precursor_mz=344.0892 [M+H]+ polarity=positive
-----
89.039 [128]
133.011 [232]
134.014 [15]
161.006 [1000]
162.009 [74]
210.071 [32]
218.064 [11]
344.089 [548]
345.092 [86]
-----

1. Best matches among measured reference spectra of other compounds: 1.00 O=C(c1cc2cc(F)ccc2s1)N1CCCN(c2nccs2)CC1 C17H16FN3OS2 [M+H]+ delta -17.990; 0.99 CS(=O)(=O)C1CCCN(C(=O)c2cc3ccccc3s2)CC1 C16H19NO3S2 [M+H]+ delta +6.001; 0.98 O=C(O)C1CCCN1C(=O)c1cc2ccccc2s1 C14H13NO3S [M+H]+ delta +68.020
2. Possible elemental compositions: C19H12F3NO2 (-0.3 ppm), C17H17N3OS2 (+1.8 ppm), C22H14FNS (-3.4 ppm), C12H17F4N3S2 (+5.6 ppm), C14H19ClN3O3P (-9.7 ppm); 86 CHNOPSFCl formulas within 10 ppm
3. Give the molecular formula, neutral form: C17H17N3OS2
4. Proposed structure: O=C(c1cc2ccccc2s1)N1CCCN(c2nccs2)CC1
5. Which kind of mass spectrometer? Bruker timsTOF Pro 2
6. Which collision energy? stepped 20/40/60 eV
7. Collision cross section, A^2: 174.0
